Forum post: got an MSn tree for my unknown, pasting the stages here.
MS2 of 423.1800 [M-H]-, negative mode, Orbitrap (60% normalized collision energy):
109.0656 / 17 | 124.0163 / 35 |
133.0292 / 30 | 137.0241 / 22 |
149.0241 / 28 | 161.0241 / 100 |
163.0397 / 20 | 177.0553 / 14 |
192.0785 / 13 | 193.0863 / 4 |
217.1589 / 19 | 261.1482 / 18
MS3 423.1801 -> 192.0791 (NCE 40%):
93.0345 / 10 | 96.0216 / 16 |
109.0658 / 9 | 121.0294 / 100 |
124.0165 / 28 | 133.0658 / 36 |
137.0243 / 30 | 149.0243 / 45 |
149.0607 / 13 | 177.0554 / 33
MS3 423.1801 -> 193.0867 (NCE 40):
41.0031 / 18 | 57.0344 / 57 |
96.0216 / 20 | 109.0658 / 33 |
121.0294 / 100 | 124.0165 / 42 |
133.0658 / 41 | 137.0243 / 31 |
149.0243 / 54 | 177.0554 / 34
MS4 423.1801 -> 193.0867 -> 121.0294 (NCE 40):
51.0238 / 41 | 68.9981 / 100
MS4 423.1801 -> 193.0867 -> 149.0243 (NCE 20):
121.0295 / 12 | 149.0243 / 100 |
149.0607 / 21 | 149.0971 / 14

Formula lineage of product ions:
C25H27O6- -(C14H15O3)-> C11H12O3-
C25H27O6- -(C14H14O3)-> C11H13O3- -(C4H8O)-> C7H5O2-
C25H27O6- -(C14H14O3)-> C11H13O3- -(C3H8)-> C8H5O3-
So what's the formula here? C25H28O6. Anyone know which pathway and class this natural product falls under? Shikimates and Phenylpropanoids / Isoflavonoids / Isoflavanones. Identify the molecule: Orientanol E. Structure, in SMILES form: CC(C)=CCc1c(O)c(CC=C(C)C)c2c(c1O)C(=O)C(c1ccc(O)cc1O)CO2.
